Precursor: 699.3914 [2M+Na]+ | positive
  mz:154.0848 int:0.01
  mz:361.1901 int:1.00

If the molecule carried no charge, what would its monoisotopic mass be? 338.2006
Give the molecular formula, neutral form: C18H27FN2O3
Write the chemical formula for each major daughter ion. 361.1901 C18H27FN2NaO3+
Contained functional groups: methoxy; urea; benzene ring; morpholine; aryl fluoride
Report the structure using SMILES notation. COCC1CN(C(=O)NC(c2cccc(F)c2)C(C)(C)C)CCO1
MS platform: Bruker timsTOF Pro 2
Energy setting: 20/40/60 eV combined
CCS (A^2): 256.4
